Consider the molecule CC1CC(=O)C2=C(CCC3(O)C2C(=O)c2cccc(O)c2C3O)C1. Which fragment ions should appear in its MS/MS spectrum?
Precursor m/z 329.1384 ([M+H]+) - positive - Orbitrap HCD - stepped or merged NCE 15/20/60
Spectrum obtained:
- 69.0335/6
- 121.0285/6
- 149.0236/4
- 195.0807/7
- 223.0758/15
- 293.1177/16
- 311.1280/100
- 329.1388/17
